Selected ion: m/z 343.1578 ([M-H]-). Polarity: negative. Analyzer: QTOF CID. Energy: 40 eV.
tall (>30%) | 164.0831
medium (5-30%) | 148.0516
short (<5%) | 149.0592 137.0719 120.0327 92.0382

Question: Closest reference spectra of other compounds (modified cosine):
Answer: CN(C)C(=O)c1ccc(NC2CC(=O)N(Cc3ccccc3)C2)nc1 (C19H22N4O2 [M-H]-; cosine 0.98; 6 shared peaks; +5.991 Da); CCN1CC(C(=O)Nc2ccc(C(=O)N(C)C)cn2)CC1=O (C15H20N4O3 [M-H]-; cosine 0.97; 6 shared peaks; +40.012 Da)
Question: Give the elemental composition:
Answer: C18H21FN4O2
Question: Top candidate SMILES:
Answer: Cc1cc(F)ccc1C(C)NC(=O)Nc1ccc(C(=O)N(C)C)cn1
Question: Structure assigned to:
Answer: 6-({[(1R)-1-(4-fluoro-2-methylphenyl)ethyl]carbamoyl}amino)-N,N-dimethylpyridine-3-carboxamide
